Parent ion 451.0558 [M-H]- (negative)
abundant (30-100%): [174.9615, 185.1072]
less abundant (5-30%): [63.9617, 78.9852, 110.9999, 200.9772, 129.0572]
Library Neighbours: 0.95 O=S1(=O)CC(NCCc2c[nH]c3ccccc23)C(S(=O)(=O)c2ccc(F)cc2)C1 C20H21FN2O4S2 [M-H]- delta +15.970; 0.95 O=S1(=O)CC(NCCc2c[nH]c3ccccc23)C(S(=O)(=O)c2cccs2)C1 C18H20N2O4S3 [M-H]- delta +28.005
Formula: C20H21ClN2O4S2
Smiles: O=S1(=O)CC(NCCc2c[nH]c3ccccc23)C(S(=O)(=O)c2ccc(Cl)cc2)C1
Instrument: Orbitrap ID-X
Collision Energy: stepped or merged NCE 15/20/60
